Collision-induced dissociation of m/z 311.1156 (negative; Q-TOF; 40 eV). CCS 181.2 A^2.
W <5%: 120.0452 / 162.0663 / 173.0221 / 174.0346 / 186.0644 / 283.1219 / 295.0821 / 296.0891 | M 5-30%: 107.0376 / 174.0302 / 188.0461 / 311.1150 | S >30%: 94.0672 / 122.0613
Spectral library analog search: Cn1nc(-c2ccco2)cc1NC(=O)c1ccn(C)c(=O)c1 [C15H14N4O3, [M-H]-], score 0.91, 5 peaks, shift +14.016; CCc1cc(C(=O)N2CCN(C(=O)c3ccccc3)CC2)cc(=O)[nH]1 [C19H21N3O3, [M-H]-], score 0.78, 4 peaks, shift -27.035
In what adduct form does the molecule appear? [M-H]-
Which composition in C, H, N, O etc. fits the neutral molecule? C16H16N4O3
Major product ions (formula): 188.0461 C9H6N3O2-, 122.0613 C7H8NO-, 94.0672 C6H8N-
Enter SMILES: CCc1cc(C(=O)Nc2cc(-c3ccco3)nn2C)cc(=O)[nH]1
